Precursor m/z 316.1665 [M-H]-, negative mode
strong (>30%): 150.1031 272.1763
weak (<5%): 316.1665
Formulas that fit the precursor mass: C17H23N3O3 (-0.5 ppm), C10H23N9OS (-2.7 ppm), C11H24N7O2P (+2.7 ppm), C10H20FN9O2 (+4.3 ppm); 13 CHNOPSFCl formulas within 5 ppm. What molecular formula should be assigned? C17H23N3O3. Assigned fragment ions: 272.1763 C16H22N3O-; 150.1031 C8H12N3-. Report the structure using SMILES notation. CC(C)Cc1ncc(NC(=O)C2(C(=O)O)CC3(CCC3)C2)cn1. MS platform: Orbitrap ID-X. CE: NCE 15.
